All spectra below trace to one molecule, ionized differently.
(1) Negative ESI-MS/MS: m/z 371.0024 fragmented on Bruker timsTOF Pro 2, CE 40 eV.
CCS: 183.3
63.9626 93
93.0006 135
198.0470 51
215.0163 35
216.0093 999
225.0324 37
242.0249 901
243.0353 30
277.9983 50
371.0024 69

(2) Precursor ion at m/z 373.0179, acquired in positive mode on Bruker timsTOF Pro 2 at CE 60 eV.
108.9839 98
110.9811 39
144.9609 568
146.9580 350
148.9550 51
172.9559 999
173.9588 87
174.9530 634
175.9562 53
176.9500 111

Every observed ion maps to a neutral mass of 372.0097 from 371.0024 as [M-H]-, 372.0106 from 373.0179 as [M+H]+.
Question: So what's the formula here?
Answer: C15H14Cl2N2O3S
Question: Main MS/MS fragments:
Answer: from the [M+H]+ precursor, 172.9559 C7H3Cl2O+; 144.9609 C6H3Cl2+; 108.9839 C6H2Cl+
Question: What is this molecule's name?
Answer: 2,4-dichloro-N-(4-ethanesulfonamidophenyl)benzamide
Question: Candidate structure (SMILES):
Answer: c1cc(Cl)cc(Cl)c1C(=O)Nc1ccc(NS(=O)(=O)CC)cc1
